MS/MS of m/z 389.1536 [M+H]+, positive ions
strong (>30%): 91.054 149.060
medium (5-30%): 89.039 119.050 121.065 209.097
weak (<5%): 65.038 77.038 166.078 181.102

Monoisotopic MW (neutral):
388.1457
What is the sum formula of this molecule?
C20H24N2O4S
Annotated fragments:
149.060 C9H9O2+; 121.065 C8H9O+; 119.050 C8H7O+; 91.054 C7H7+; 89.039 C7H5+
Neutral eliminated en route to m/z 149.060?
C11H16N2O2S
Which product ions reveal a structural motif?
91.054 = benzyl/tropylium
Structure, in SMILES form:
COCc1cccc(C(=O)N2CCN(S(=O)(=O)Cc3ccccc3)CC2)c1
Instrument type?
Bruker timsTOF Pro 2
CE:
40 eV
Collision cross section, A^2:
193.0
